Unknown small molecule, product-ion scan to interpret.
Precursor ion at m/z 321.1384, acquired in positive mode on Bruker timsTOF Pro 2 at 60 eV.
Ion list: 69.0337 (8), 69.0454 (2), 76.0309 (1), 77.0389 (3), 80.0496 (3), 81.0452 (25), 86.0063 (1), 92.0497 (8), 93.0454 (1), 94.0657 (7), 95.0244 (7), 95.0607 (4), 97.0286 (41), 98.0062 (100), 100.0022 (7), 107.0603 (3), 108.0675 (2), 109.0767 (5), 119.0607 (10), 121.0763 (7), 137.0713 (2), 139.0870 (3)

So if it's [M+H]+, the molecule itself is 321.1384 - 1.0073 = 320.1311 Da.
49 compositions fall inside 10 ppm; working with C15H20N4O2S (+1.3 ppm; RDBE 8).
Diagnostic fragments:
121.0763 C7H9N2+, loss of C8H12N2O2S
119.0607 C7H7N2+, loss of C8H14N2O2S
98.0062 C4H4NS+, loss of C11H17N3O2
97.0286 C5H5O2+, loss of C10H16N4S
95.0244 C4H3N2O+, loss of C11H18N2OS
94.0657 C6H8N+, loss of C9H13N3O2S
92.0497 C6H6N+, loss of C9H15N3O2S
81.0452 C4H5N2+, loss of C11H16N2O2S
69.0337 C4H5O+, loss of C11H16N4OS
Likely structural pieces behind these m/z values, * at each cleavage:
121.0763 *C(*)c1cnn(C(C)C)c1
119.0607 *C(*)c1cnn(C(C)C)c1
98.0062 *Cc1nccs1
97.0286 *C(=O)C1CCOC1*
Identity: (2S,3S)-2-[1-(propan-2-yl)-1H-pyrazol-4-yl]-N-[(1,3-thiazol-2-yl)methyl]oxolane-3-carboxamide, C15H20N4O2S, structure CC(C)n1cc(C2OCCC2C(=O)NCc2nccs2)cn1.
